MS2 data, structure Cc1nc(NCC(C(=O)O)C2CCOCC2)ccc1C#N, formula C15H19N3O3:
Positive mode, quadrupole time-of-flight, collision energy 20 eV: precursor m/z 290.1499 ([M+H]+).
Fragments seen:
# 5-30%
272.140 [C15H18N3O2+],139.076 [C8H11O2+],95.050 [C6H7O+]
# >30%
146.072 [C8H8N3+],290.149 [C15H20N3O3+]
CCS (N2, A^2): 170.9
